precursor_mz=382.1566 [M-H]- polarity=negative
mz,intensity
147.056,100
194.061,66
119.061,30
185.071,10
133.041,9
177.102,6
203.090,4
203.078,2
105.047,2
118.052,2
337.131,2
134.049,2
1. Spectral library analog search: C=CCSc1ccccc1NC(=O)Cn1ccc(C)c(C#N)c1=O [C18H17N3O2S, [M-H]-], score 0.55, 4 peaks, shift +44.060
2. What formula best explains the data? C24H21N3O2
3. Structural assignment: CCC(=O)Nc1ccc(NC(=O)c2ccccc2-c2ccccc2C#N)cc1C
4. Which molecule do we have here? 2'-cyano-N-(3-methyl-4-propanamidophenyl)-[1,1'-biphenyl]-2-carboxamide
5. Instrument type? Bruker timsTOF Pro 2
6. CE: 60 eV
7. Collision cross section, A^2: 199.5
